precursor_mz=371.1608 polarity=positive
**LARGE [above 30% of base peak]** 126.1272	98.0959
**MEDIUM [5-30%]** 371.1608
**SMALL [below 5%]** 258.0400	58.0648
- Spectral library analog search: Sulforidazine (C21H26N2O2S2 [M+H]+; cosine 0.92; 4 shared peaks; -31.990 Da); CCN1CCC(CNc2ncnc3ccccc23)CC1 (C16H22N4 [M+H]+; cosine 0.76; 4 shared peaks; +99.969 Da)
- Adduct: [M+H]+
- Candidate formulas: C21H26N2S2 (-0.6 ppm), C19H28FO2PS (+1.0 ppm), C17H29ClF2O2S (-2.6 ppm), C8H22F4N8O2S (+3.4 ppm); 40 CHNOPSFCl formulas within 5 ppm
- Give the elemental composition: C21H26N2S2
- Can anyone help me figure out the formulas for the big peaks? 258.0400 C14H12NS2+; 126.1272 C8H16N+; 98.0959 C6H12N+
- State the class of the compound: Benzothiazines / Phenothiazines
- Key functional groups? tertiary amine; aniline nitrogen; thioether; benzene ring; piperidine
- Resolved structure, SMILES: c1ccc2c(c1)Sc1ccc(SC)cc1N2CCC1CCCCN1C
- MS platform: Orbitrap ID-X
- Which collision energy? 30% (normalized)
